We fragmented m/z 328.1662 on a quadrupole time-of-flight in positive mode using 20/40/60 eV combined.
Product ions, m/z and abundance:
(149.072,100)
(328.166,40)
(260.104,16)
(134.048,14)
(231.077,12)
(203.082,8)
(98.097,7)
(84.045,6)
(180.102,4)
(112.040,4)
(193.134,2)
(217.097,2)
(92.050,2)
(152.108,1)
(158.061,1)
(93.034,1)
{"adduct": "[M+H]+", "formula": "C18H21N3O3", "smiles": "C1(C(=O)N(C)c2nc3ccccc3o2)CC(=O)N(C2CCCC2)C1"}
